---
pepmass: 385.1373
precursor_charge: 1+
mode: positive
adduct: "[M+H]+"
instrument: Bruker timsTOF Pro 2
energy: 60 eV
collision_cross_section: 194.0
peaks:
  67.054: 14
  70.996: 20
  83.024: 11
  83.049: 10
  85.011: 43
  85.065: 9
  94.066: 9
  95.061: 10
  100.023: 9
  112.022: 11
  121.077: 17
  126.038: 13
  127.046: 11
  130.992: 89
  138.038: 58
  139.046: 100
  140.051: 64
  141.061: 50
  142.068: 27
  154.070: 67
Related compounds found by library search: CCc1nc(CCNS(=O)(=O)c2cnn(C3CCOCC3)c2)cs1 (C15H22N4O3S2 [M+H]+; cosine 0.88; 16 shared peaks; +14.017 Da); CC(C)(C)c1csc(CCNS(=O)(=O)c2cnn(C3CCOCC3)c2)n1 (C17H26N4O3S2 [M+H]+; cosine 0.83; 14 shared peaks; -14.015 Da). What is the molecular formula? C16H24N4O3S2. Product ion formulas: 154.070 C8H12NS+, 142.068 C7H12NS+, 141.061 C7H11NS+, 139.046 C7H9NS+, 138.038 C7H8NS+, 130.992 C3H3N2O2S+, 121.077 C7H9N2+, 67.054 C5H7+. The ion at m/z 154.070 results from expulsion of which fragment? C8H13N3O3S. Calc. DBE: 7. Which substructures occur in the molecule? sulfonamide, pyrazole, thiazole. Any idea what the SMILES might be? CC(C)c1nc(CCNS(=O)(=O)c2cnn(C3CCOCC3)c2)cs1.
